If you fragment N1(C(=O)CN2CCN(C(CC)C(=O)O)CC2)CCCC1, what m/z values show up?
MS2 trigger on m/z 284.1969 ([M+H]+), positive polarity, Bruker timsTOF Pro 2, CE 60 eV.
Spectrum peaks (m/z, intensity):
70.066 3 C4H8N+
82.066 5 C5H8N+
83.061 28 C4H7N2+
84.082 6 C5H10N+
97.077 25 C5H9N2+
98.085 100 C5H10N2+
124.100 6 C7H12N2+
139.124 3 C8H15N2+
